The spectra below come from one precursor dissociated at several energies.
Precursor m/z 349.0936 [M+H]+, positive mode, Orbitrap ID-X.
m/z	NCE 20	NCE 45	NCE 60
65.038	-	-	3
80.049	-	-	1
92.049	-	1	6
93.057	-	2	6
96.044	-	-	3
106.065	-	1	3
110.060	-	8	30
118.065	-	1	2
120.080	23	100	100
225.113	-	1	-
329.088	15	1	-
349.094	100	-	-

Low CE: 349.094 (C13H16F3N4O2S+) most intense. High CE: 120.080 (C8H10N+) most intense.
Based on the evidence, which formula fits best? C13H15F3N4O2S. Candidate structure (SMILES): Cn1nc(C(F)(F)F)cc1S(=O)(=O)NCCCc1ccccn1.
